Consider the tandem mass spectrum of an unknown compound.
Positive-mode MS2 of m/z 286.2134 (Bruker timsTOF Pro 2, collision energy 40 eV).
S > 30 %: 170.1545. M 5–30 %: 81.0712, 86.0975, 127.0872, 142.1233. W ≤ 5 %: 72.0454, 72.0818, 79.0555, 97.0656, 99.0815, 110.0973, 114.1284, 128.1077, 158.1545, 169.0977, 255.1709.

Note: [M+H]+ assumed; M = 286.2134 - 1.0073 = 285.2061 Da.
Tolerance 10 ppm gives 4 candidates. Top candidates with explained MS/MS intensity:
C14H27N3O3 +3.1 ppm, 82%
C12H24FN7 -5.6 ppm, 1%
C9H25F2N7O -9.6 ppm, 5%
Most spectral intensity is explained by C14H27N3O3; it sits at +3.1 ppm with RDBE 3.
Fragment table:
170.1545 C10H20NO+, loss of C4H8N2O2
169.0977 C8H13N2O2+, loss of C6H15NO
142.1233 C8H16NO+, loss of C6H12N2O2
128.1077 C7H14NO+, loss of C7H14N2O2
127.0872 C6H11N2O+, loss of C8H17NO2
99.0815 C6H11O+, loss of C8H17N3O2
97.0656 C6H9O+, loss of C8H19N3O2
86.0975 C5H12N+, loss of C9H16N2O3
81.0712 C6H9+, loss of C8H19N3O3
Assigned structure CCCN(CCC(=O)NC(=O)NC)CC1CCCCO1; molecular formula C14H27N3O3.
